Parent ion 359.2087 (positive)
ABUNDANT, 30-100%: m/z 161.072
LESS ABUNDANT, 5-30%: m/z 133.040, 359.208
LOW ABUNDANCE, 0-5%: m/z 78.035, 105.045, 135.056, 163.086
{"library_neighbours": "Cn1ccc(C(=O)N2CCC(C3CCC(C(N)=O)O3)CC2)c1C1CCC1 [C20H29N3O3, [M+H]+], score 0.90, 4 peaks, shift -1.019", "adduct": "[M+H]+", "candidate_formulas": "C19H26N4O3 (+2.6 ppm), C17H23FN8 (-4.3 ppm), C18H30O7 (+6.3 ppm), C19H29ClF2N2 (+7.5 ppm), C13H31FN4O4S (-10.0 ppm); 43 CHNOPSFCl formulas within 10 ppm", "formula": "C19H26N4O3", "groups": "amide, pyridine, piperidine", "smiles": "NC(=O)C1CCC(C2CCN(C(=O)c3ccc(N4CCC4)nc3)CC2)O1", "instrument": "Bruker timsTOF Pro 2", "collision_energy": "stepped 20/40/60 eV", "ccs": "185.5"}
